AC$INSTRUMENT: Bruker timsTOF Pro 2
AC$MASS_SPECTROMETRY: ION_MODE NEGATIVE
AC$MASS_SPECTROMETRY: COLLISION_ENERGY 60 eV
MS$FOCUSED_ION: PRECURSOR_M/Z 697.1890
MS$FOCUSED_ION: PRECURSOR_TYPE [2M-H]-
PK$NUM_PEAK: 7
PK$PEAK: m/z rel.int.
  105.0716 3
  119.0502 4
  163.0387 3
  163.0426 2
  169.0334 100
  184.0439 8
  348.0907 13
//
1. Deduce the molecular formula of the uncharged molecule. C17H19NO5S
2. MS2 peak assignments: 348.0907 C17H18NO5S-; 184.0439 C8H10NO2S-; 169.0334 C8H9O2S-
3. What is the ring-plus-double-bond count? 9
4. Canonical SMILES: CCc1ccccc1S(=O)(=O)NC(Cc1ccc(O)cc1)C(=O)O
